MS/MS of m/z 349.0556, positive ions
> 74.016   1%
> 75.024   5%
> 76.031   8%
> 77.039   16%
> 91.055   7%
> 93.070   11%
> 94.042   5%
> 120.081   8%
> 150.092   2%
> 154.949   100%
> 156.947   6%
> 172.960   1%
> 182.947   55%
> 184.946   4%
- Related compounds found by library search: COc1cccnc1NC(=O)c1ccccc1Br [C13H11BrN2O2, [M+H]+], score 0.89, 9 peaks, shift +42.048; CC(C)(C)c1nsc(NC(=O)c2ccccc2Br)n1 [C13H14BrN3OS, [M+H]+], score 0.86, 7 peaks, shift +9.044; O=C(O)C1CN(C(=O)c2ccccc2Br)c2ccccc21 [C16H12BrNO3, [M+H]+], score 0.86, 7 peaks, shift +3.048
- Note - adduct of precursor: [M+H]+
- So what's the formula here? C16H17BrN2O2
- Identify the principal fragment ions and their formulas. 154.949 C6H4Br+; 120.081 C8H10N+; 91.055 C7H7+; 77.039 C6H5+; 76.031 C6H4+; 75.024 C6H3+
- What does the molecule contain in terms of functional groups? amide; methoxy; benzene ring; pyridine; aryl bromide
- Which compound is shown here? 2-bromo-N-[(4-methoxy-3,5-dimethylpyridin-2-yl)methyl]benzamide
- Resolved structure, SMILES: COc1c(C)cnc(CNC(=O)c2ccccc2Br)c1C
- Which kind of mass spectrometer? Bruker timsTOF Pro 2
- CE: 60 eV
- CCS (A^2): 172.5
